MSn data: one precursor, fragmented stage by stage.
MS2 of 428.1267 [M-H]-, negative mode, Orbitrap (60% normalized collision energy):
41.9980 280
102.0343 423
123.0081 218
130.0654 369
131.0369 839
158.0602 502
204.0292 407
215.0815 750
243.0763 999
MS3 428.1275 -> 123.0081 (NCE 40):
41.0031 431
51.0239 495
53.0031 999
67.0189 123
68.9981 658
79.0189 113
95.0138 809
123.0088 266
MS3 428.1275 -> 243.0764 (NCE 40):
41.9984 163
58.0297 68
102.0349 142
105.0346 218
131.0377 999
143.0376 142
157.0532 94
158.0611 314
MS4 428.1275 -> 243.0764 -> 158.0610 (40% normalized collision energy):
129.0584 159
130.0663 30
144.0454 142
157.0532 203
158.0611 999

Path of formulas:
C21H22N3O5S- -(C8H11NO2S)-> C13H11N2O3- -(C3H3NO2)-> C10H8NO-
Which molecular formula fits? C21H23N3O5S. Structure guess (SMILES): COc1ccc(-c2c(C)noc2NC(C)=O)cc1S(=O)(=O)N(C)c1ccc(C)cc1. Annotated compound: N-(4-{4-METHOXY-3-[METHYL(4-METHYLPHENYL)SULFAMOYL]PHENYL}-3-METHYL-1,2-OXAZOL-5-YL)ACETAMIDE.
